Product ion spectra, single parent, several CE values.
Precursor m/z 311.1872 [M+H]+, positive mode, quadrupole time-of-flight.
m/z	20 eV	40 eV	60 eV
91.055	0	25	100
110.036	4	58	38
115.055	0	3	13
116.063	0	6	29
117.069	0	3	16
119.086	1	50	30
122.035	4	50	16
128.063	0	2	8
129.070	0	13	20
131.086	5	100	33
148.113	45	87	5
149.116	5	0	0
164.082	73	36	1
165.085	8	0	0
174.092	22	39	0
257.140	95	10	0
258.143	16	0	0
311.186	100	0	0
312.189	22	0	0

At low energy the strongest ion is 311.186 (C18H23N4O+), but at high energy 91.055 (C7H7+) outgrows it.
Predicted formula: C18H22N4O. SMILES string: O=C(Nc1cnn(CC2CC2)c1)N1CCc2ccccc2CC1.
